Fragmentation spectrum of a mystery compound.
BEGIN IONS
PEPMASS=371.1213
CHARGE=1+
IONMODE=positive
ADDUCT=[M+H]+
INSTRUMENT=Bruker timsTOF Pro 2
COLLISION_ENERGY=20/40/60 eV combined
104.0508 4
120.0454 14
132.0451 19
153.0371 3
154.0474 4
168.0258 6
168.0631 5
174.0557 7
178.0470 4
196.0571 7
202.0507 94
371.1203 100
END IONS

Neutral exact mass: 370.1129
Can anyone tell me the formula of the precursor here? C20H17F2N2O3+
Top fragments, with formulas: 202.0507 C11H8NO3+; 196.0571 C10H8F2NO+; 178.0470 C10H6F2N+; 168.0631 C9H8F2N+; 168.0258 C8H4F2NO+; 154.0474 C8H6F2N+
Suggest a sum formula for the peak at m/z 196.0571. C10H8F2NO+
Neutral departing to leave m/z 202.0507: C9H9F2N
Formula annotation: C20H16F2N2O3
How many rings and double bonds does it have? 13
Structural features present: amide; imide; benzene ring; aryl fluoride
Proposed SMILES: O=C(c1ccc(N2C(=O)CCC2=O)cc1)N1CCCc2cc(F)cc(F)c21
